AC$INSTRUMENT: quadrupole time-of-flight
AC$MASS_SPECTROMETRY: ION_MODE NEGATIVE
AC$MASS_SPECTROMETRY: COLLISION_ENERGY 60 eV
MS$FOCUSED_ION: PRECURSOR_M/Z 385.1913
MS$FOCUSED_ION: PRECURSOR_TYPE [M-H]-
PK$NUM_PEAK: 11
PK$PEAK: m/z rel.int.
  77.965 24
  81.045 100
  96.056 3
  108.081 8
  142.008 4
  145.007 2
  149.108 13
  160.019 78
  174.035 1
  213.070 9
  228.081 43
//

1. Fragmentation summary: 228.081 C9H14N3O2S-, 213.070 C9H13N2O2S-, 160.019 C4H6N3O2S-, 149.108 C9H13N2-, 142.008 C4H4N3OS-, 108.081 C7H10N-, 81.045 C4H5N2-, 77.965 NO2S-
2. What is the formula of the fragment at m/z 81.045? C4H5N2-
3. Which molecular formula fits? C17H30N4O4S
4. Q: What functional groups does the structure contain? alcohol; tertiary amine; sulfonamide; morpholine; pyrazole
5. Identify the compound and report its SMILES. Cc1cc(S(=O)(=O)NCC2(CO)COCC(C)N2C)n(C2CCCC2)n1
